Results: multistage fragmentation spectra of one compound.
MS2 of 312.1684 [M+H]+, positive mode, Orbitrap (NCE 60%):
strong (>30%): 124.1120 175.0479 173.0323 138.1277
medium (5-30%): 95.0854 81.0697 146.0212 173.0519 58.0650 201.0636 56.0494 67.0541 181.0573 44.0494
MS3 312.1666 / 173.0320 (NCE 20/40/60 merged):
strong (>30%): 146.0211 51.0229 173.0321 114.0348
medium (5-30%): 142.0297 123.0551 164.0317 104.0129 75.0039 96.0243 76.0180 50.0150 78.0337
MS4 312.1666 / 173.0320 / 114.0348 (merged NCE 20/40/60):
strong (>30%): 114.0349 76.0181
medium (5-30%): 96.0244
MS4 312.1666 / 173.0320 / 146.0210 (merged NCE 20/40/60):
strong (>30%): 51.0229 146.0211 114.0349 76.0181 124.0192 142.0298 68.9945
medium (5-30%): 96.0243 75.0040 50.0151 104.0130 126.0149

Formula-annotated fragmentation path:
C16H21F3N3+, minus C9H17N gives C7H4F3N2+, minus CHN gives C6H3F3N+
Formula	C16H20F3N3
Smiles	FC(F)(F)c1cc(N2CC(N3CC4CCCC4C3)C2)ccn1
